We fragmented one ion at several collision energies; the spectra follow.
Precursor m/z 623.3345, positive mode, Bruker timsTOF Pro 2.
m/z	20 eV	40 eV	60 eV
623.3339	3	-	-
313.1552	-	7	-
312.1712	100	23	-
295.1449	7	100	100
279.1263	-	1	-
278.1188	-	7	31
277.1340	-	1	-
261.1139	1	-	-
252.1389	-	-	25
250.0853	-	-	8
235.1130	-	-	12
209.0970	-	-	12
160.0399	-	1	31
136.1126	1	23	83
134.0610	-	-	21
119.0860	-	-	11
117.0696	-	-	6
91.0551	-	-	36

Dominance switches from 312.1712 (C18H22N3O2+) to 295.1449 (C18H19N2O2+) across the collision energy range.
1. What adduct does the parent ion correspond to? [2M+H]+
2. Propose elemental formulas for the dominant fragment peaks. 312.1712 C18H22N3O2+, 295.1449 C18H19N2O2+, 278.1188 C18H16NO2+, 252.1389 C17H18NO+, 160.0399 C9H6NO2+, 136.1126 C9H14N+, 134.0610 C8H8NO+, 119.0860 C9H11+
3. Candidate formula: C18H21N3O2
4. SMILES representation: C(CNC(=O)NCc1cccc(C(N)=O)c1)Cc1ccccc1
5. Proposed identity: 3-({[(3-phenylpropyl)carbamoyl]amino}methyl)benzamide
